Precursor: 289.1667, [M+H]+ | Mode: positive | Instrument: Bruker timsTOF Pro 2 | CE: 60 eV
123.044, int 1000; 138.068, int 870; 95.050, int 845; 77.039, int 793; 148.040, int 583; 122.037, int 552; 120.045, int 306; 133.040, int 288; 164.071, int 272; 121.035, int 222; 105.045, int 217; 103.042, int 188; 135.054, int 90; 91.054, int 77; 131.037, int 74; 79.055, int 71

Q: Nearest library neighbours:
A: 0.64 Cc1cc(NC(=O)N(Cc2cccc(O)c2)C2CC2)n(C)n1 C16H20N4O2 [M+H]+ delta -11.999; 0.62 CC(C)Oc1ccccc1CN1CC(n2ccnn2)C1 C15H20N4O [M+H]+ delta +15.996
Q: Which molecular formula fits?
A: C15H20N4O2
Q: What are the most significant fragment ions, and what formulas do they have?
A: 123.044 C7H7O2+; 95.050 C6H7O+; 77.039 C6H5+
Q: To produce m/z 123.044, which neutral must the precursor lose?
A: C8H14N4
Q: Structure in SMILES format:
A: COc1ccc(-c2nnn(CC3(C)CCC3)n2)cc1OC
